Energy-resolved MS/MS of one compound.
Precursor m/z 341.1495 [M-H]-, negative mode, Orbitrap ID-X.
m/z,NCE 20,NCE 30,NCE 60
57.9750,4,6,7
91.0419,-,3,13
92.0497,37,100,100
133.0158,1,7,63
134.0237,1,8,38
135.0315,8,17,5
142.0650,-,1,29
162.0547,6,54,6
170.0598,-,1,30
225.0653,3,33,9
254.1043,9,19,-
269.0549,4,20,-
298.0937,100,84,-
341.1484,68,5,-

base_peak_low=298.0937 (C16H14N2O4-); base_peak_high=92.0497 (C6H6N-)
Write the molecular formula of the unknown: C19H22N2O4
Report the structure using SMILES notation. CCOc1cc(C=NNc2ccccc2C(=O)O)ccc1OC(C)C
Chemical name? 2-((2E)-2-((3-ethoxy-4-propan-2-yloxyphenyl)methylidene)hydrazinyl)benzoic acid
